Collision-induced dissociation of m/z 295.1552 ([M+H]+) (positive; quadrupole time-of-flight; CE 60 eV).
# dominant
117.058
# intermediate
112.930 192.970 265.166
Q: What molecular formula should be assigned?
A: C17H18N4O
Q: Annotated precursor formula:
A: C17H19N4O+
Q: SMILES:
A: Cc1cc(C)c(C#N)c(N2CCC(Oc3ccncc3)C2)n1
